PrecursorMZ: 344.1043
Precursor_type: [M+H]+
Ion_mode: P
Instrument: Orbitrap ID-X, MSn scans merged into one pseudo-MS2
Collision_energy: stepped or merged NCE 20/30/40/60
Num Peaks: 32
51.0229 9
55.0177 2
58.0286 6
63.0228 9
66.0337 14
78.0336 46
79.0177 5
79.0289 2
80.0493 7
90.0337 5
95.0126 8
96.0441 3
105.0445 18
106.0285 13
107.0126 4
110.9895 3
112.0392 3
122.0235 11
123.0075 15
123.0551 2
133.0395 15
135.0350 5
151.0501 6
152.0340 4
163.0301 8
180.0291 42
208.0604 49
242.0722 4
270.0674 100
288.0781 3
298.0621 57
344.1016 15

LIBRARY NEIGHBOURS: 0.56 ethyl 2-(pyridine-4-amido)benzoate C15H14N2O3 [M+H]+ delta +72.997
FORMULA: C17H14FN3O4
NEUTRAL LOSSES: C2H6O (ethanol) to 298.0621
SMILES: CCOC(=O)Cn1cc(-c2nc(-c3ccccc3F)no2)ccc1=O
